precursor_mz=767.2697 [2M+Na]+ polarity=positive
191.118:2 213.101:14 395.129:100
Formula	C19H18F2N4O2
Smiles	CC(C)NC(=O)c1ccccc1NCc1noc(-c2ccc(F)cc2F)n1
Instrument	Bruker timsTOF Pro 2
Collision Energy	40 eV
Ccs	253.7
